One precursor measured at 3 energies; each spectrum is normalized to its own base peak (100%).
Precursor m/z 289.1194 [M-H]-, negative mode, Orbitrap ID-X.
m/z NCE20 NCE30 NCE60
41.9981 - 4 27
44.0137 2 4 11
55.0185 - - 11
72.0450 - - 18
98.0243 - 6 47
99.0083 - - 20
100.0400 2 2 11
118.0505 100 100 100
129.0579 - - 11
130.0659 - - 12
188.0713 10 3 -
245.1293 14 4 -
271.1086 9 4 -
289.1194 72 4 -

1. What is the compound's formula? C15H18N2O4
2. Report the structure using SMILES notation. c1cccc2cc(C)n(CC(=O)NC(CCO)C(=O)O)c12
